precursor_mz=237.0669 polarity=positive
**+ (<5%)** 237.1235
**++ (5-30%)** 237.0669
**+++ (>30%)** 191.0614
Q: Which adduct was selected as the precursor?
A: [M+H]+
Q: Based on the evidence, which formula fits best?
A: C11H9FN2O3
Q: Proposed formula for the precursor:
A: C11H10FN2O3+
Q: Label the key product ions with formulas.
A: 191.0614 C10H8FN2O+
Q: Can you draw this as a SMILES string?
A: OC(=O)Cc1cc(=O)n(-c2ccc(F)cc2)[nH]1
Q: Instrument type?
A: Orbitrap ID-X
Q: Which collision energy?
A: NCE 20
